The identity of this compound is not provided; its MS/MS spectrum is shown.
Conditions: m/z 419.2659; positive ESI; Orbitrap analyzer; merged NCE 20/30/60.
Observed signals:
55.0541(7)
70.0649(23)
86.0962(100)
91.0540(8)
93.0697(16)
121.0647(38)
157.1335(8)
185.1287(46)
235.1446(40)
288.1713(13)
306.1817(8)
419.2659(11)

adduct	[M+H]+
neutral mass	418.2580
precursor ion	C22H35N4O4+
fragments	235.1446 C13H19N2O2+, 185.1287 C9H17N2O2+, 86.0962 C5H12N+
diagnostic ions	70.0649 = pyrrolinium (proline/pyrrolidine immonium)
formula	C22H34N4O4
rdbe	8
class	Carboxylic acids and derivatives / Amino acids, peptides, and analogues
groups	amide; pyrrolidine
smiles	CC=CC=CC=CC(=O)N(C)C(C(=O)NC(C)C(=O)N1CCCC1C(N)=O)C(C)C
